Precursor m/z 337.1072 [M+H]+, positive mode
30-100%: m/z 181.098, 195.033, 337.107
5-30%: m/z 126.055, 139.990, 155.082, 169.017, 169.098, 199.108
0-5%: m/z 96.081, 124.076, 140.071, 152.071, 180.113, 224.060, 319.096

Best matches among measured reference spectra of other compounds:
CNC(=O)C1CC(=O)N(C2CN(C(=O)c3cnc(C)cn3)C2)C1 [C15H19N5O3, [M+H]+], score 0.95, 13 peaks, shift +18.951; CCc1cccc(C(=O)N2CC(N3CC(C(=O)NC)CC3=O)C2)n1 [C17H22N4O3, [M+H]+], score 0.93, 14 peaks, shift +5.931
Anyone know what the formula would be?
C15H17ClN4O3
Annotate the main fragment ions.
195.033 C9H8ClN2O+; 181.098 C9H13N2O2+; 155.082 C7H11N2O2+
Q: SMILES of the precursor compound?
CNC(=O)C1CC(=O)N(C2CN(C(=O)c3ccc(Cl)cn3)C2)C1
Common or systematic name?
1-[1-(5-chloropyridine-2-carbonyl)azetidin-3-yl]-N-methyl-5-oxopyrrolidine-3-carboxamide
Instrument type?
Bruker timsTOF Pro 2
Which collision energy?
20 eV
